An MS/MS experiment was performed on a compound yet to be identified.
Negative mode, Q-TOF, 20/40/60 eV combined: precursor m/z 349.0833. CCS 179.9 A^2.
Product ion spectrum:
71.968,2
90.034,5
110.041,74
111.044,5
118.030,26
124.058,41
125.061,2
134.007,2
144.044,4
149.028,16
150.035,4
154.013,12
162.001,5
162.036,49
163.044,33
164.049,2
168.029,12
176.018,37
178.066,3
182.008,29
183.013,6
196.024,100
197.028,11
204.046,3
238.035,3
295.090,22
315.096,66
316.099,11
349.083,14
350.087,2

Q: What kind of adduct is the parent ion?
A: [M-H]-
Q: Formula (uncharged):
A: C17H16F2N2O2S
Q: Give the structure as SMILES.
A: Cc1ccc(NC(=O)CSCC(=O)Nc2ccccc2F)cc1F
Q: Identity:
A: N-(3-fluoro-4-methylphenyl)-2-({[(2-fluorophenyl)carbamoyl]methyl}sulfanyl)acetamide
